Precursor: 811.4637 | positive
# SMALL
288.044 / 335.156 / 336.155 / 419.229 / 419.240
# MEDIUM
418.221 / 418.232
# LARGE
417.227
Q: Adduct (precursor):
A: [2M+Na]+
Q: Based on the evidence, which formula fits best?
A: C23H30N4O2
Q: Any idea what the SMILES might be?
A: O=C(NCc1ccccc1)C1CCN(c2cncc(OCC3CCCC3)n2)CC1
Q: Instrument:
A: Bruker timsTOF Pro 2
Q: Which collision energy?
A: 60 eV
Q: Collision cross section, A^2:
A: 282.1
